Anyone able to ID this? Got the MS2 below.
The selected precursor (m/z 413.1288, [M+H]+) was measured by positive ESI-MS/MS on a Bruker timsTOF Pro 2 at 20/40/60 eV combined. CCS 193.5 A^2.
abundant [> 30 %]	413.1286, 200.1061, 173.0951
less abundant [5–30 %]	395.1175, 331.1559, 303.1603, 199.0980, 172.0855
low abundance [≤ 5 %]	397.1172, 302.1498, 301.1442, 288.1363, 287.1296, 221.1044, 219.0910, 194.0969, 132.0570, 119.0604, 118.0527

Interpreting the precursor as [M+H]+ gives M = 413.1288 - 1.0073, i.e. 412.1215 Da.
Taking C20H20N4O4S from the 209 candidates at 10 ppm (+2.4 ppm error, RDBE 13).
Proposed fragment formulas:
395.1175 C20H19N4O3S+, loss of water (H2O)
199.0980 C11H11N4+, loss of C9H10O4S
172.0855 C10H10N3+, loss of C10H11NO4S
For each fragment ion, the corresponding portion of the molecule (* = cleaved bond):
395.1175 *C(=O)c1cc(C)c(C)c(S(=O)(=O)Nc2cccc(-c3nnc4n3CCC4)c2)c1
199.0980 *Nc1cccc(-c2nnc3n2CCC3)c1
The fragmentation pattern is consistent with Cc1cc(C(=O)O)cc(S(=O)(=O)Nc2cccc(-c3nnc4n3CCC4)c2)c1C, formula C20H20N4O4S.
